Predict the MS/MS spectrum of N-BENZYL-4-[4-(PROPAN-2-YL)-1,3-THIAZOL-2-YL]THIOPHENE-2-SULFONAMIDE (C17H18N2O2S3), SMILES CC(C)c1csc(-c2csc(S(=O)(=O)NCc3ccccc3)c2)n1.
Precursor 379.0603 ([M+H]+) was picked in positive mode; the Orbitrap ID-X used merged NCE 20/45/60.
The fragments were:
91.054(0.48)
152.053(0.03)
153.061(0.02)
164.053(0.02)
176.053(0.03)
181.001(0.03)
194.009(0.15)
195.017(0.05)
208.025(0.12)
209.033(0.10)
210.041(0.22)
224.044(0.02)
271.987(0.02)
379.060(1.00)
